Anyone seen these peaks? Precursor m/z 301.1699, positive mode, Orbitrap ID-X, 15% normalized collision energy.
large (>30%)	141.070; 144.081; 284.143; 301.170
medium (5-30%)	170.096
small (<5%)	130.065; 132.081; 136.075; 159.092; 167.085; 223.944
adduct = [M+H]+
formula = C21H20N2
class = Benzenoids > Naphthalenes
groups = secondary amine; benzene ring; indole
smiles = c1ccc2c(CNCCc3c[nH]c4ccccc34)cccc2c1
